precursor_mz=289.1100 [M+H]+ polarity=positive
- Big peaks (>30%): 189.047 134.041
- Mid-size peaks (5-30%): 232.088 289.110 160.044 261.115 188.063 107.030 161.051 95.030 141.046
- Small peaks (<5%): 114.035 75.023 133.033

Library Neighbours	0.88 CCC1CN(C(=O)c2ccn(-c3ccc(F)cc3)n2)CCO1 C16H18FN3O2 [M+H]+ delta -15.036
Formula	C14H13FN4O2
Fragments	232.088 C12H11FN3O+, 189.047 C10H6FN2O+, 160.044 C9H5FN2+
Smiles	c1cc(C(=O)N2CCNC(=O)C2)nn1-c1ccc(F)cc1
Name	4-[1-(4-fluorophenyl)-1H-pyrazole-3-carbonyl]piperazin-2-one
Instrument	Bruker timsTOF Pro 2
Collision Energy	stepped 20/40/60 eV
Ccs	166.4
